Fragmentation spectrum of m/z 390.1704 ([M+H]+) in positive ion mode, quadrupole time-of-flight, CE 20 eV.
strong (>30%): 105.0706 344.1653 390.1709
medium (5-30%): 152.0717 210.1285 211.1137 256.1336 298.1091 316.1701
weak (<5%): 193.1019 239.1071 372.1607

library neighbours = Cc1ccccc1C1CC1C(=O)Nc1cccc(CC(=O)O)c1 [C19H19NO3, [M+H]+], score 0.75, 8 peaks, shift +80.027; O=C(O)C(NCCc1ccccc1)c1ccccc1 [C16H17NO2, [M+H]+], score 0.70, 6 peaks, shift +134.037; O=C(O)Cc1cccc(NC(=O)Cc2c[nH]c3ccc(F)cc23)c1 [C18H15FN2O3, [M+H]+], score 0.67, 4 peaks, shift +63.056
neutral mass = 389.1627
candidate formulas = C24H23NO4 (+1.1 ppm), C20H25FN3O2P (-9.6 ppm), C16H30F3NO2S2 (-10.0 ppm); 94 CHNOPSFCl formulas within 10 ppm
formula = C24H23NO4
smiles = Cc1cccc(COc2cccc(CC(=O)Nc3cccc(CC(=O)O)c3)c2)c1
